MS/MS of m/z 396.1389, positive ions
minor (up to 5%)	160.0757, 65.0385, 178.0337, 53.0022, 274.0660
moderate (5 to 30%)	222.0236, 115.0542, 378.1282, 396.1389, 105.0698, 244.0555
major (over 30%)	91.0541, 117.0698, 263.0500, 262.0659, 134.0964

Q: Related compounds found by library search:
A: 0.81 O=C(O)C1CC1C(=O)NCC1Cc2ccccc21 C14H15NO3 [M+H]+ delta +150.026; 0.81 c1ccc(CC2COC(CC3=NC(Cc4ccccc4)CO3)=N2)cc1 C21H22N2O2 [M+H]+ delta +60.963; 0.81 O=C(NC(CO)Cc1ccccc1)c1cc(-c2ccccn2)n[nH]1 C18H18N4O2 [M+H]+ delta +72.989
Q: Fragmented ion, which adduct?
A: [M+H]+
Q: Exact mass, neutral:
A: 395.1318
Q: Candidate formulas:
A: C16H16F3N7O2 (-0.3 ppm), C11H22FN9O2S2 (-1.4 ppm), C10H22Cl2F3N9 (-2.8 ppm), C12H25Cl2F2N5O3 (+3.5 ppm), C15H21ClF3N5O2 (-5.0 ppm); 68 CHNOPSFCl formulas within 5 ppm
Q: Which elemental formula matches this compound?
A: C16H16F3N7O2
Q: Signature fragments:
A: 91.0541 = benzyl/tropylium
Q: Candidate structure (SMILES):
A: n1[nH]c(C(F)(F)F)nc1-n1nc(C(=O)NC(CO)Cc2ccccc2)nc1C
Q: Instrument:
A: Orbitrap ID-X
Q: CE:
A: merged NCE 20/30/60
